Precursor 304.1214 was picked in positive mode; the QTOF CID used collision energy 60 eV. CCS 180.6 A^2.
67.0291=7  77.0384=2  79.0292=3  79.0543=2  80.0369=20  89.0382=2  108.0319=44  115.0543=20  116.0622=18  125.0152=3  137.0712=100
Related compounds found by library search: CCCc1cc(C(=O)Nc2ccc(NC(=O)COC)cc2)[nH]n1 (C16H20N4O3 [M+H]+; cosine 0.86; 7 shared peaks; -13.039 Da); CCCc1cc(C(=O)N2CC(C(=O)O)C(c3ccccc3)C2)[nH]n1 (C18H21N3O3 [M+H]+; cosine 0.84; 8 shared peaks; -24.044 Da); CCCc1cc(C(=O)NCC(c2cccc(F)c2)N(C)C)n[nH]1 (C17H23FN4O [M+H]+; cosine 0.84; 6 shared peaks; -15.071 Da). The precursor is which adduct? [M+H]+. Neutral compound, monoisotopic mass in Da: 303.1138. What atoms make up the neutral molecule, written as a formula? C16H18ClN3O. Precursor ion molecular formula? C16H19ClN3O+. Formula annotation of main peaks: 137.0712 C7H9N2O+; 116.0622 C9H8+; 115.0543 C9H7+; 80.0369 C4H4N2+; 79.0292 C4H3N2+; 67.0291 C3H3N2+. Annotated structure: CCCc1cc(C(=O)NC2CC2c2ccc(Cl)cc2)[nH]n1.
